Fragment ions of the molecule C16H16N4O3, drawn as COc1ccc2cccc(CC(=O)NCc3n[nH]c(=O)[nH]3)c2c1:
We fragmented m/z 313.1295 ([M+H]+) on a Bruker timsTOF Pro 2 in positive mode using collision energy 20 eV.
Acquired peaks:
strong, above 30% of base peak: 115.0618 [C3H7N4O+],171.0811 [C12H11O+] | medium, 5-30%: 98.0351 [C3H4N3O+],199.0761 [C13H11O2+],313.1300 [C16H17N4O3+] | weak, below 5%: 295.1188 [C16H15N4O2+]
